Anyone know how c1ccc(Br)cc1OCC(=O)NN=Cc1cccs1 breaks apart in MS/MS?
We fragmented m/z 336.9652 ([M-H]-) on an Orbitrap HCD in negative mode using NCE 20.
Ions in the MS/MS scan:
78.9187 0.03,
169.9602 0.14,
170.9442 0.92,
227.9656 1.00,
278.9586 0.30,
336.9640 0.09
